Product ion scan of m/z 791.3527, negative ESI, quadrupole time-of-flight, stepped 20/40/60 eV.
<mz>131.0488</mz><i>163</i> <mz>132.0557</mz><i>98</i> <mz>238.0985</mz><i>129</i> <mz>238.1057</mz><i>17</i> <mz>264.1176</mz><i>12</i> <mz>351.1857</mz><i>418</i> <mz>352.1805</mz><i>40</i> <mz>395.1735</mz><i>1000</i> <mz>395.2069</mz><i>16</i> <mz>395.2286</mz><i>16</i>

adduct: [2M-H]-
formula: C21H24N4O4
smiles: c1(C(=O)O)n[nH]c2ccc(NCc3ccc(OCCN4CCOCC4)cc3)cc12
